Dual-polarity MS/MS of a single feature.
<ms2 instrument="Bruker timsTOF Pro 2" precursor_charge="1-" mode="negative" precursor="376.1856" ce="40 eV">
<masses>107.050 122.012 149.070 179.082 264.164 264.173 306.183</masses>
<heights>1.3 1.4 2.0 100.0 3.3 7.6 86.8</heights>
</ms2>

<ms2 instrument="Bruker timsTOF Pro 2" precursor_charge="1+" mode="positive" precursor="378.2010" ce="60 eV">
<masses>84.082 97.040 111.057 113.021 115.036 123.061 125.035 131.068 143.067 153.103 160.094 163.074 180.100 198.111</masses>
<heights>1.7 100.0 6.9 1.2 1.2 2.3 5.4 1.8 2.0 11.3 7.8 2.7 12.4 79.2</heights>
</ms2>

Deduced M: 377.1929 from 376.1856 as [M-H]-, 377.1937 from 378.2010 as [M+H]+.
Question: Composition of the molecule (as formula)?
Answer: C17H26F3N3O3
Question: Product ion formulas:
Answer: from the [M-H]- precursor, 306.183 C16H24N3O3-, 179.082 C9H11N2O2-
Question: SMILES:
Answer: CC(C)Cn1[nH]c(CC(=O)N2CCC(C(C)(O)C(F)(F)F)CC2)cc1=O
